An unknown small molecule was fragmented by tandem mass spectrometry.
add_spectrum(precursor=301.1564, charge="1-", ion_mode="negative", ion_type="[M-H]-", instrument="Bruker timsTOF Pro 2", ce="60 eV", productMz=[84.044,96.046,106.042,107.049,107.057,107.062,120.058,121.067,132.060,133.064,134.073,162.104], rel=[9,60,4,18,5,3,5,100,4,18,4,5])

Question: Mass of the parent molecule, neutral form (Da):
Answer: 302.1630
Question: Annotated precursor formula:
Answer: C17H21N2O3-
Question: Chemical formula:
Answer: C17H22N2O3
Question: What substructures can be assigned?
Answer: amide; lactam; benzene ring
Question: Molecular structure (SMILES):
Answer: Cc1cccc2c1OCC(NC(=O)CC1CCCC(=O)N1)C2
